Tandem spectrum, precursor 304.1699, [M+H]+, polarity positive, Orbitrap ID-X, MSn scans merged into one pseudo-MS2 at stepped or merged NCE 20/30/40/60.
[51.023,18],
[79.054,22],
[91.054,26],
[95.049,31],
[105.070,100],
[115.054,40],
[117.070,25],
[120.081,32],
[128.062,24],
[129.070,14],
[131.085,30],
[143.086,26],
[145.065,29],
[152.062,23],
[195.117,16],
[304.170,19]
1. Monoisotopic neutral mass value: 303.1623
2. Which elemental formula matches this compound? C21H21NO
3. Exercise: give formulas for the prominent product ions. 145.065 C10H9O+, 131.085 C10H11+, 115.054 C9H7+
4. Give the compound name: Ubiquitin Isopeptidase Inhibitor II, F6
5. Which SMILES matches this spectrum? Cc1ccc(C=C2CNCC(=Cc3ccc(C)cc3)C2=O)cc1
